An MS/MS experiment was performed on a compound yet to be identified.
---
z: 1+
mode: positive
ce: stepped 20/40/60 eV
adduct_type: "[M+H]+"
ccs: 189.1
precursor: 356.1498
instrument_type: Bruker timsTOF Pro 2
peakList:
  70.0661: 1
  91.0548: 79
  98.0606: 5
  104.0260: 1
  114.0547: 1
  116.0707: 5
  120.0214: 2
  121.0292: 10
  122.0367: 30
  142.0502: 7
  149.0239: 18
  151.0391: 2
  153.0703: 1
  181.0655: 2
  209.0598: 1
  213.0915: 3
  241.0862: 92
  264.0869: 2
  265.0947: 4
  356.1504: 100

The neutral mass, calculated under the [M+H]+ assumption, is 356.1498 - 1.0073 = 355.1425 Da.
Formula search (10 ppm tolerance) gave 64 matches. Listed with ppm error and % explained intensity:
C20H21NO5 +1.6 ppm, 99%
C14H22N5O4P +4.5 ppm, 98%
C13H18FN7O4 +5.9 ppm, 98%
Highest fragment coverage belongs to C20H21NO5, which deviates by +1.6 ppm and has RDBE 11.
Fragment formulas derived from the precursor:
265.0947 C13H15NO5+, loss of C7H7
241.0862 C15H13O3+, loss of C5H9NO2
149.0239 C8H5O3+, loss of C12H17NO2
142.0502 C6H8NO3+, loss of C14H14O2
122.0367 C7H6O2+, loss of C13H16NO3
121.0292 C7H5O2+, loss of C13H17NO3
116.0707 C5H10NO2+, loss of C15H12O3
98.0606 C5H8NO+, loss of C15H14O4
91.0548 C7H7+, loss of C13H15NO5; benzyl/tropylium
Product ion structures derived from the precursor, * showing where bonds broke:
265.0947 *Oc1ccc(C(=O)N2CCC(C(=O)O)C2)cc1OC
241.0862 *C(=O)c1ccc(OCc2ccccc2)c(OC)c1
149.0239 *Oc1ccc(C(*)=O)cc1OC
142.0502 *C(=O)N1CCC(C(=O)O)C1
Compound: O(C)c1cc(C(=O)N2CCC(C(=O)O)C2)ccc1OCc1ccccc1; Formula: C20H21NO5
